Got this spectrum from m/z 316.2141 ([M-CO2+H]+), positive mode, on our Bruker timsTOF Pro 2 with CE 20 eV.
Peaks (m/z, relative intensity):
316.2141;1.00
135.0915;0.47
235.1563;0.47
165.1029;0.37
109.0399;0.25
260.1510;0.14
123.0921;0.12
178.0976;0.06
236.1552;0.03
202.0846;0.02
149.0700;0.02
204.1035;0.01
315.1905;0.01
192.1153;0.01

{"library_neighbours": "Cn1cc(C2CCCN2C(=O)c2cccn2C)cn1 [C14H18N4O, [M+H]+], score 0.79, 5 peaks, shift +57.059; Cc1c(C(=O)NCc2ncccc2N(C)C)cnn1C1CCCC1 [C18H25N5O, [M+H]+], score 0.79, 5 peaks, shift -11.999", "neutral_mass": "359.1957", "candidate_formulas": "C13H28F3N5OS (0.0 ppm), C18H25N5O3 (+2.5 ppm), C13H23F2N9O (-7.5 ppm); 38 CHNOPSFCl formulas within 10 ppm", "formula": "C18H25N5O3", "precursor_ion": "C17H26N5O+", "fragments": "260.1510 C13H18N5O+; 165.1029 C9H13N2O+; 135.0915 C8H11N2+; 123.0921 C7H11N2+; 109.0399 C5H5N2O+", "groups": "amide; lactam; pyrazole", "smiles": "CCc1nc(C)c(CNC(=O)C2CC(=O)N(C)C2c2cnn(C)c2C)o1"}
